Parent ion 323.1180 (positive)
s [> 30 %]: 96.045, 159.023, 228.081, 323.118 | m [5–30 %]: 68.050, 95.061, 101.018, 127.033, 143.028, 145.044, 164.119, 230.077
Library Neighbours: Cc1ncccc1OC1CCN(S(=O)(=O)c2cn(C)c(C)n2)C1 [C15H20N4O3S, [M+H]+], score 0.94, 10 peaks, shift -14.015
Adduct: [M+H]+
Candidate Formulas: C22H14N2O (+0.3 ppm), C14H18N4O3S (+2.4 ppm), C11H16F2N4O5 (+5.7 ppm); 62 CHNOPSFCl formulas within 10 ppm
Formula: C14H18N4O3S
Smiles: Cc1nc(S(=O)(=O)N2CCC(Oc3cccnc3)C2)cn1C
Instrument: Bruker timsTOF Pro 2
Collision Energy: stepped 20/40/60 eV
Ccs: 166.7
